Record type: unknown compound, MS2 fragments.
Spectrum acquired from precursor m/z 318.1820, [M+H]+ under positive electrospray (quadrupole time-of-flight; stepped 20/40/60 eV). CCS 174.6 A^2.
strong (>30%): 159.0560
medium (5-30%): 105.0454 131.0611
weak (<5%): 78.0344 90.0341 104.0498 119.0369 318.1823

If [M+H]+ is correct, the neutral compound is 318.1820 - 1.0073 = 317.1747 Da.
A 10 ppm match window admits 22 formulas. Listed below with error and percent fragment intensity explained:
C10H23N9OS +0.3 ppm, 14%
C8H25FN7O3P +2.1 ppm, 72%
C17H23N3O3 +2.5 ppm, 100%
C15H20FN7 -5.4 ppm, 24%
C11H24N7O2P +5.7 ppm, 14%
C17H23N3O3 explains the most fragment signal, so it is taken as the formula (+2.5 ppm, 8 rings plus double bonds).
Interpreting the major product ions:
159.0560 C9H7N2O+, loss of C8H17NO2
131.0611 C8H7N2+, loss of C9H17NO3
Substructures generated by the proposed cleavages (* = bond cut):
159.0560 *C(=O)c1nc(C)n2ccccc12
131.0611 *c1nc(C)n2ccccc12
Correct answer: COC(=O)CCN(CC(C)C)C(=O)c1nc(C)n2ccccc12 with formula C17H23N3O3
